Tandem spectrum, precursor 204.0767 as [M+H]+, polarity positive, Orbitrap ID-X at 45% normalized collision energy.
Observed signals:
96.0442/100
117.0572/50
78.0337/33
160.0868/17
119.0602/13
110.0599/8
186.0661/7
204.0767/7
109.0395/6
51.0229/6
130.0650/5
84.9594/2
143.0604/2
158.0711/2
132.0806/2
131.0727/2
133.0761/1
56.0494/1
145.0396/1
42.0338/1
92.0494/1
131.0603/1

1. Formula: C10H9N3O2
2. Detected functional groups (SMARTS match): carboxylic acid; pyridine; pyrazole
3. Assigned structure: c1ccnc(-n2ncc(C(=O)O)c2C)c1
